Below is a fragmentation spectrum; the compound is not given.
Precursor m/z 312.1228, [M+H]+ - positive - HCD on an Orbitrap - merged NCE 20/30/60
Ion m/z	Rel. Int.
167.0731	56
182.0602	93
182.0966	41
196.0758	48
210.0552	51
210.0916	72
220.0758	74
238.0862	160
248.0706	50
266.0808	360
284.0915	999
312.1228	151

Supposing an [M+H]+ ion, M works out to 312.1228 - 1.0073 = 311.1155 Da.
Accurate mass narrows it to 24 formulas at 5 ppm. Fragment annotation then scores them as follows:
C8H15F2N7O4 +0.5 ppm, 90%
C18H17NO4 -0.8 ppm, 98%
C9H19FN5O4P -1.1 ppm, 97%
C12H18N5O3P +2.6 ppm, 95%
Top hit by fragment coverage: C18H17NO4 [-0.8 ppm, RDBE 11]
Main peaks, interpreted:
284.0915 C16H14NO4+, loss of ethylene (C2H4)
266.0808 C16H12NO3+, loss of ethanol (C2H6O)
248.0706 C16H10NO2+, loss of C2H8O2
238.0862 C15H12NO2+, loss of C3H6O2
220.0758 C15H10NO+, loss of C3H8O3
210.0916 C14H12NO+, loss of C4H6O3
210.0552 C13H8NO2+, loss of C5H10O2
182.0602 C12H8NO+, loss of C6H10O3
167.0731 C12H9N+, loss of C6H9O4
Substructures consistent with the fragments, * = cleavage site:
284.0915 *OC(=O)c1cc2c(n(-c3ccccc3)c1=O)CCCC2=O
266.0808 *C(=O)c1cc2c(n(-c3ccccc3)c1=O)CCCC2=O
238.0862 *c1cc2c(n(-c3ccccc3)c1=O)CCCC2=O
Assigned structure CCOC(=O)c1cc2c(n(-c3ccccc3)c1=O)CCCC2=O; molecular formula C18H17NO4.
